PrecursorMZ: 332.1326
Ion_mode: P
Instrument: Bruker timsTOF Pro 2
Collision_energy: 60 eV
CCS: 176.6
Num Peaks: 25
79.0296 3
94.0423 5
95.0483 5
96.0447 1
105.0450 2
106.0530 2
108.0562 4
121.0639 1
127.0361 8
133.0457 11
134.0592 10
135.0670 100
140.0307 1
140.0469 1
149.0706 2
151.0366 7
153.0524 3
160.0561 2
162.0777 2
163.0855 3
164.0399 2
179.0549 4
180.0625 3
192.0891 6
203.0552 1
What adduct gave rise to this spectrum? [M+H]+
Molecular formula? C16H15F2N5O
What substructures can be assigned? alcohol, aniline nitrogen, benzene ring, pyrrolidine, aryl fluoride
SMILES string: Fc1ccc(C2CC(O)CN2c2ccc3nnc(C)n3n2)cc1F
What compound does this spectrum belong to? 5-(3,4-difluorophenyl)-1-{3-methyl-[1,2,4]triazolo[4,3-b]pyridazin-6-yl}pyrrolidin-3-ol
